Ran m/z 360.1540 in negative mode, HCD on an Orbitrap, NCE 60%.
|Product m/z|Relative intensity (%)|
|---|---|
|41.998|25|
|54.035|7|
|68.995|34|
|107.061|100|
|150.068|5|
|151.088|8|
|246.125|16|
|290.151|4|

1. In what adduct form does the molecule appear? [M-H]-
2. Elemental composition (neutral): C16H22F3N3O3
3. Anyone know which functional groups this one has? amide, alcohol, pyrazole, trifluoromethyl
4. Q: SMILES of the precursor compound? CC1Cc2c(C(=O)NC3CCC(O)(C(F)(F)F)CC3)n[nH]c2C(C)O1
